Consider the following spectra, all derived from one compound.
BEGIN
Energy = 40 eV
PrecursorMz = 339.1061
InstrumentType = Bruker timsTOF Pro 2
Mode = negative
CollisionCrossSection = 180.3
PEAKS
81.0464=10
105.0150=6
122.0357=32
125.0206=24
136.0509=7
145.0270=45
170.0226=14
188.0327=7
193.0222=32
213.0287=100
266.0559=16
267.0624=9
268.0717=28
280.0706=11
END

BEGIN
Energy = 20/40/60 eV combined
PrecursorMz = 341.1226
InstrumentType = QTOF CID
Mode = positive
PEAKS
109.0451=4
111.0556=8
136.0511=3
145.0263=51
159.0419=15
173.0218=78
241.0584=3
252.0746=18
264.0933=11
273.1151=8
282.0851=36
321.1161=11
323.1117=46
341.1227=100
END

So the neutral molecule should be 340.1134 from 339.1061 as [M-H]-, 340.1153 from 341.1226 as [M+H]+.
formula: C15H15F3N4O2
fragments: from the [M-H]- precursor, 268.0717 C12H9F3N3O-, 266.0559 C12H7F3N3O-, 145.0270 C7H4F3-, 125.0206 C7H3F2-, 122.0357 C5H4N3O-
smiles: CNC(=O)Cn1nc(NC(=O)c2ccc(C(F)F)c(F)c2)cc1C
